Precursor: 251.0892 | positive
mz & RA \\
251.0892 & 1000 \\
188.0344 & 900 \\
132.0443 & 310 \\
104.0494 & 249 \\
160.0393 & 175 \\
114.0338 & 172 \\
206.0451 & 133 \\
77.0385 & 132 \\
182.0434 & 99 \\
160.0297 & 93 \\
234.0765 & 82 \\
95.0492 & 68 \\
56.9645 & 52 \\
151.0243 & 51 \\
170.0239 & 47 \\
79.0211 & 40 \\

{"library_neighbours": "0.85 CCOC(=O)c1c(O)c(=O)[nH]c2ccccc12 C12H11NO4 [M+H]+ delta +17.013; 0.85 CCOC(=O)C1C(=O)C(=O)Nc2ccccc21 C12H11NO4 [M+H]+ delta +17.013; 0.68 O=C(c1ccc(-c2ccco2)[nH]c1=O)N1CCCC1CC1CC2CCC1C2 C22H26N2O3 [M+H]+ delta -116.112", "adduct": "[M+Na]+", "formula": "C11H16O5", "rdbe": "4", "np_class": "Polyketides; Cyclic polyketides", "smiles": "COc1cc(=O)oc(C(C)C(C)O)c1CO", "name": "(7S,8R)-(-)-Chlamydospordiol", "instrument": "Orbitrap ID-X, MSn scans merged into one pseudo-MS2", "collision_energy": "stepped or merged NCE 20/30/40/60"}
